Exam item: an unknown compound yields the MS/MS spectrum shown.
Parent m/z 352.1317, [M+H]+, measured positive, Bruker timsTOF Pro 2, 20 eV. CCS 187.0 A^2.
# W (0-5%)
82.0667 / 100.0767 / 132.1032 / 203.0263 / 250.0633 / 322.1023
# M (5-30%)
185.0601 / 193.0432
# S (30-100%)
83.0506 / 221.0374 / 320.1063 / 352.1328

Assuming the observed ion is [M+H]+, M is 352.1317 - 1.0073 = 351.1244 Da.
Taking C18H22ClNO4 from the 74 candidates at 10 ppm (+2.0 ppm error, RDBE 8).
Interpreting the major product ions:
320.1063 C17H19ClNO3+, loss of methanol (CH4O)
221.0374 C12H10ClO2+, loss of C6H13NO2
193.0432 C11H10ClO+, loss of C7H13NO3
185.0601 C12H9O2+, loss of C6H14ClNO2
100.0767 C5H10NO+, loss of C13H13ClO3
83.0506 C5H7O+, loss of C13H16ClNO3
82.0667 C5H8N+, loss of C13H15ClO4
For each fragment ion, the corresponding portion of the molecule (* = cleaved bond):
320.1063 *C1(CNC(=O)C2CC23CCOc2ccc(Cl)cc23)CCOC1
221.0374 *C(=O)C1CC12CCOc1ccc(Cl)cc12
193.0432 *C1CC12CCOc1ccc(Cl)cc12
185.0601 *C(=O)C1CC12CCOc1ccc(*)cc12
Identified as COC1(CNC(=O)C2CC23CCOc2ccc(Cl)cc23)CCOC1 (molecular formula C18H22ClNO4).
